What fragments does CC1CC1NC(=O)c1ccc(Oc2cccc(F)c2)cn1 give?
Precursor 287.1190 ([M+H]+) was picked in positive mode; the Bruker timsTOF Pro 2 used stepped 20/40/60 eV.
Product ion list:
95.030 = 0.05 (C6H4F+),
113.039 = 0.03 (C6H6FO+),
133.046 = 0.89,
140.050 = 0.16,
158.041 = 0.06 (C10H5FN+),
160.056 = 0.08 (C10H7FN+),
188.052 = 1.00 (C11H7FNO+),
206.062 = 0.14,
216.047 = 0.73 (C12H7FNO2+),
234.057 = 0.08 (C15H8NO2+),
269.109 = 0.14 (C16H14FN2O+),
287.120 = 0.10 (C16H16FN2O2+)
